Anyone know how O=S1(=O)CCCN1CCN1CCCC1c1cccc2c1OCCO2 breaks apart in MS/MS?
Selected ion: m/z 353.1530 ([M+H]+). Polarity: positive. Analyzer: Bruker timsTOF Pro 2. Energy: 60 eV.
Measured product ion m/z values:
mzs: [174.068, 117.070, 115.055, 118.042, 149.060, 189.092, 105.070, 91.054, 133.065, 145.065, 148.043, 146.072]
intensities: [100, 99, 79, 72, 60, 58, 45, 42, 40, 37, 25, 22]
ion: ["C11H10O2+", "C9H9+", "C9H7+", "C8H6O+", "C9H9O2+", "C12H13O2+", "C8H9+", "C7H7+", "C9H9O+", "C10H9O+", "C5H10NO2S+", "C10H10O+"]
